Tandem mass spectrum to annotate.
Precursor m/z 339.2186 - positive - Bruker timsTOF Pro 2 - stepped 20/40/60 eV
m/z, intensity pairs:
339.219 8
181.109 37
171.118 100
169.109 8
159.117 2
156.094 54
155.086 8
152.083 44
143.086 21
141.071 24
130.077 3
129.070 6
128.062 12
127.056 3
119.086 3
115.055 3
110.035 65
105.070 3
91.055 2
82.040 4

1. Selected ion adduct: [M+H]+
2. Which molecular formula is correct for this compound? C20H26N4O
3. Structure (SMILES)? CC(C)n1ccc(NC(=O)N2CC=C(c3cc(C)cc(C)c3)CC2)n1
